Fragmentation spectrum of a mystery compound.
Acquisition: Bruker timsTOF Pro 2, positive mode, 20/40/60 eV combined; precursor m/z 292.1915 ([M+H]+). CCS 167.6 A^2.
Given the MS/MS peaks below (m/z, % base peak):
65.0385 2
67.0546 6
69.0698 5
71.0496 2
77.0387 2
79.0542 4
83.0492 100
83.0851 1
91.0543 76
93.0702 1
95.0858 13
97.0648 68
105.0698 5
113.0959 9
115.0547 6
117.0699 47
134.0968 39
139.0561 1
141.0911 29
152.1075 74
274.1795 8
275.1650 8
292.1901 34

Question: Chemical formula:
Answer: C17H25NO3
Question: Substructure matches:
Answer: amide, alcohol, benzene ring
Question: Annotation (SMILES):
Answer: CC(C(=O)NC(CO)Cc1ccccc1)C1CCOCC1
